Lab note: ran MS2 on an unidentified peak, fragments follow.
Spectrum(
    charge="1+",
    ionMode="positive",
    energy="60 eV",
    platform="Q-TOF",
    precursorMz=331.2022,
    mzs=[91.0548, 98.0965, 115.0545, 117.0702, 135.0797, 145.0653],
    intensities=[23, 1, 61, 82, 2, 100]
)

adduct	[M+H]+
precursor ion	C19H27N2O3+
formula	C19H26N2O3
groups	carboxylic acid, amide, tertiary amine, benzene ring
smiles	CN(CC(=O)O)C1CCCN(C(=O)c2ccc3c(c2)CCC3)CC1
